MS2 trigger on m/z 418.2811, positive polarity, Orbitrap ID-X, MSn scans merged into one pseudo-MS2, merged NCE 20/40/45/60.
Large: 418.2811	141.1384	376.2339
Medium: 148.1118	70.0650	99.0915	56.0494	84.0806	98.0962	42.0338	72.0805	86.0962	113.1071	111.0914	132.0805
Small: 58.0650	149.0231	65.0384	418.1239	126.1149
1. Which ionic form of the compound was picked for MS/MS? [M+H]+
2. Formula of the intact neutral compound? C22H35N5O3
3. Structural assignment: C1CN(CC#CCOC2CCN(c3cc(=O)n(C)c(=O)n3C)CC2)CCN1C(C)C
